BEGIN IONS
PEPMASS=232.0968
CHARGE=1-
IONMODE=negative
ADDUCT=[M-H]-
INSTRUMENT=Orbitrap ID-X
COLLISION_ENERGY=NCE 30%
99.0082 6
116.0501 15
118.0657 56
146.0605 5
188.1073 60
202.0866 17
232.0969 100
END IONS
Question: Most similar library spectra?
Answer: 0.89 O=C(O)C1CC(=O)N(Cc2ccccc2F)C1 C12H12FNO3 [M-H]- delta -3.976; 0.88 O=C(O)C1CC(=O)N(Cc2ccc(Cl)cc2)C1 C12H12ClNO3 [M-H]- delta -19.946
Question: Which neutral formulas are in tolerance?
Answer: C7H16N5O2P (-0.4 ppm), C6H12FN7O2 (+1.8 ppm), C13H15NO3 (-4.8 ppm); 6 CHNOPSFCl formulas within 5 ppm
Question: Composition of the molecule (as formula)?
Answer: C13H15NO3
Question: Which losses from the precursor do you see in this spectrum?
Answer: CH2O (formaldehyde) to 202.0866; CO2 (carbon dioxide) to 188.1073
Question: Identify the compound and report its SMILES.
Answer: Cc1ccc(CN2CC(C(=O)O)CC2=O)cc1
